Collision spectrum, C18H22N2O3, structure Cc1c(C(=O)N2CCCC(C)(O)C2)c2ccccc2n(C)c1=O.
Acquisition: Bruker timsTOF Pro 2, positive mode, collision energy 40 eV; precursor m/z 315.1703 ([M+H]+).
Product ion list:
(98.097 31) <C6H12N+>
(115.055 33)
(144.081 355) <C10H10N+>
(172.076 1000) <C11H10NO+>
(174.093 20) <C11H12NO+>
(200.071 238) <C12H10NO2+>
(315.171 23) <C18H23N2O3+>
CCS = 171.3
